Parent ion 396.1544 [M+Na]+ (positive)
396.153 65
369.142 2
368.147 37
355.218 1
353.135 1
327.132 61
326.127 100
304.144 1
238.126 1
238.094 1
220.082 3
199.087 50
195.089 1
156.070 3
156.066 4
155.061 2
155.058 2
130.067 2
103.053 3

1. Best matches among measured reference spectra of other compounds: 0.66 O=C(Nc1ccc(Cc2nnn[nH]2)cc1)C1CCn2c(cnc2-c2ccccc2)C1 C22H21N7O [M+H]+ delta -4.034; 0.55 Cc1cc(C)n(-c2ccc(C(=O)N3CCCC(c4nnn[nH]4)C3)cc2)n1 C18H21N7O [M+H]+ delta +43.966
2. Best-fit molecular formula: C20H19N7O
3. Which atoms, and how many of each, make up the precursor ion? C20H19N7NaO+
4. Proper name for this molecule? 5-methyl-1-(4-methylphenyl)-N-[phenyl(1H-1,2,3,4-tetrazol-5-yl)methyl]-1H-pyrazole-3-carboxamide
5. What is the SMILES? c1cccc(C(NC(=O)c2cc(C)n(-c3ccc(C)cc3)n2)c2nnn[nH]2)c1
6. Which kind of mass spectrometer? Bruker timsTOF Pro 2
7. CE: stepped 20/40/60 eV
8. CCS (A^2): 207.5
